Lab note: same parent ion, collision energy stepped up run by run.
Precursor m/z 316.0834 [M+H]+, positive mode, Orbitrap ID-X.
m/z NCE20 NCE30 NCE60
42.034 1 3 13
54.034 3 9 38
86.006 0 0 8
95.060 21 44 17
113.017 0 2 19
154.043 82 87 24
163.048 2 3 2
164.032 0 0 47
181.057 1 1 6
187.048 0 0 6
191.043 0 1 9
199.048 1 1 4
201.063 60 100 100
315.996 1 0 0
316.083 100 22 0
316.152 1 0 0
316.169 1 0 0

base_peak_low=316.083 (C12H13F3N5S+); base_peak_high=201.063 (C9H8F3N2+)
FRAGMENTS: 201.063 C9H8F3N2+; 154.043 C6H8N3S+; 113.017 C4H5N2S+; 95.060 C5H7N2+; 54.034 C3H4N+; 42.034 C2H4N+
FORMULA: C12H12F3N5S
SMILES: Cc1nnc(N2CC(Nc3ccc(C(F)(F)F)cn3)C2)s1
NAME: N-[1-(5-Methyl-1,3,4-thiadiazol-2-yl)azetidin-3-yl]-5-(trifluoromethyl)pyridin-2-amine
